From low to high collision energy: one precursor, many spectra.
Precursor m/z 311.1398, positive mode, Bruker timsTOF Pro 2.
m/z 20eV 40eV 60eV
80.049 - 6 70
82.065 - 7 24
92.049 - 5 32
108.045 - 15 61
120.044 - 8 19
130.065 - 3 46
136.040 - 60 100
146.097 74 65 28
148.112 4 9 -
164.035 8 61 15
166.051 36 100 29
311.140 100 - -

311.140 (C18H19N2O3+) is most intense at low collision energy but is overtaken by 136.040 (C7H6NO2+) at high collision energy.
1. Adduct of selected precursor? [M+H]+
2. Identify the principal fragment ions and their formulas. 166.051 C8H8NO3+; 164.035 C8H6NO3+; 146.097 C10H12N+; 136.040 C7H6NO2+; 130.065 C9H8N+; 120.044 C7H6NO+; 108.045 C6H6NO+; 92.049 C6H6N+
3. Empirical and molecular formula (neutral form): C18H18N2O3
4. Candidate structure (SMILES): Cc1ncc(C(=O)O)cc1C(=O)N1Cc2ccccc2C(C)C1
